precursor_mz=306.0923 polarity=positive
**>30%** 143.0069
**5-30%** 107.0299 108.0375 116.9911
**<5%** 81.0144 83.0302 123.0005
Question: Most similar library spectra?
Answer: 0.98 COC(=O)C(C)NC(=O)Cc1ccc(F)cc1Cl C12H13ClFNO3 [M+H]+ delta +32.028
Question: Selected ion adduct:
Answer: [M+H]+
Question: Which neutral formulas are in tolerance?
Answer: C14H13ClFN5 (+2.2 ppm), C11H11N7O4 (-7.3 ppm), C8H16N7O2PS (+8.7 ppm); 56 CHNOPSFCl formulas within 10 ppm
Question: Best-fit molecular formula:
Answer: C14H13ClFN5
Question: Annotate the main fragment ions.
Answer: 143.0069 C7H5ClF+; 108.0375 C7H5F+; 107.0299 C7H4F+
Question: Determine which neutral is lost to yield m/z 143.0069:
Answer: C7H9N5
Question: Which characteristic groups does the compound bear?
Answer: benzene ring; imidazole; pyrimidine; aryl fluoride; aryl chloride
Question: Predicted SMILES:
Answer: CN(C)c1ncnc2c1ncn2Cc1ccc(F)c(Cl)c1
Question: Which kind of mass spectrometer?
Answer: Bruker timsTOF Pro 2
Question: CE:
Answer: 60 eV
Question: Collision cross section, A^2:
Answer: 168.5
